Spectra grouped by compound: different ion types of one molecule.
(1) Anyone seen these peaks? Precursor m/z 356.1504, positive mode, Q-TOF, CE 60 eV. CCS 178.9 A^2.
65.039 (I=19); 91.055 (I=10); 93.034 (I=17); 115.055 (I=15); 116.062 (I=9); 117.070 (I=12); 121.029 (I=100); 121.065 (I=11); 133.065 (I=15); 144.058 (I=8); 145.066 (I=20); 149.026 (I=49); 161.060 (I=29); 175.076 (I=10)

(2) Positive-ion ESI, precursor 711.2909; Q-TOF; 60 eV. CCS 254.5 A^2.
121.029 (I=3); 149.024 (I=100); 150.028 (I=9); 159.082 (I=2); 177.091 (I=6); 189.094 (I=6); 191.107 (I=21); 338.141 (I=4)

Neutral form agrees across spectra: 355.1431 from 356.1504 as [M+H]+; 355.1418 from 711.2909 as [2M+H]+.
FORMULA	C20H21NO5
FRAGMENTS	from the [2M+H]+ precursor, 338.141 C20H20NO4+; 191.107 C12H15O2+; 189.094 C12H13O2+; 177.091 C11H13O2+; 149.024 C8H5O3+
SMILES	COc1cc(CC2CN(C(=O)c3cccc(C(=O)O)c3)C2)cc(OC)c1
